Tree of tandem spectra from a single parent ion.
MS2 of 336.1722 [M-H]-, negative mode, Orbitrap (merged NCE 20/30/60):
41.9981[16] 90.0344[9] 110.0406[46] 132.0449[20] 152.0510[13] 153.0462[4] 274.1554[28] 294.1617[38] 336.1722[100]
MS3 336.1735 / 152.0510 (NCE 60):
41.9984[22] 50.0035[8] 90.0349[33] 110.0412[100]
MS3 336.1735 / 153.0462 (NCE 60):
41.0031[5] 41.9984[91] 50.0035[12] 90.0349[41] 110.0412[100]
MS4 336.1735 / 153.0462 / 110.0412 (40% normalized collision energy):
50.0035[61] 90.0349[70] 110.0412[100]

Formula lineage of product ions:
C17H23FN3O3-, minus C7H18FNO3 gives C10H5N2-
1. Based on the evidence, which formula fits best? C17H24FN3O3
2. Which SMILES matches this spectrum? CCC(CO)N1CCN(C(=O)c2cc(NC(C)=O)ccc2F)CC1
